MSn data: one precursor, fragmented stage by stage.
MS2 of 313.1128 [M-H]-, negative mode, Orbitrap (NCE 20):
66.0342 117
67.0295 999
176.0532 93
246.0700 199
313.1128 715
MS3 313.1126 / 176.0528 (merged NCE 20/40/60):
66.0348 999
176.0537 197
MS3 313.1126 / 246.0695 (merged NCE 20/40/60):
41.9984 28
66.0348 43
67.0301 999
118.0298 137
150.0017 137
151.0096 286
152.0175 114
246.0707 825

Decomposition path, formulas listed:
C16H17N4OS-, minus C6H7N3O gives C10H10NS-
C16H17N4OS-, minus C4H5N gives C12H12N3OS-
1. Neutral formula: C16H18N4OS
2. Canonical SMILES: O=C(CC(c1ccsc1)n1cccc1)NCCn1ccnc1
3. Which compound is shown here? EiM08-39310
